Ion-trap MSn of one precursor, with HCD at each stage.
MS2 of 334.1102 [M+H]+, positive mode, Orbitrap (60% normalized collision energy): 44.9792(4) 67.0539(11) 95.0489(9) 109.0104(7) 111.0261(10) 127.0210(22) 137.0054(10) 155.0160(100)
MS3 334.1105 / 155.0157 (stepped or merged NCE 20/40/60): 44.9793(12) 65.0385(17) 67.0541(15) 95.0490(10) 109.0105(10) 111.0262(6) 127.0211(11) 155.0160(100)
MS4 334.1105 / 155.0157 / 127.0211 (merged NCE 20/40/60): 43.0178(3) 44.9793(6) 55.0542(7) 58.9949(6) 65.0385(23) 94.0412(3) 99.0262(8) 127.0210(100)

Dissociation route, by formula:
C17H20NO4S+, minus C10H13NO2 gives C7H7O2S+, minus CO gives C6H7OS+
{"formula": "C17H19NO4S", "smiles": "Cc1sc(C(=O)O)cc1CN(C)CC1COc2ccccc2O1"}
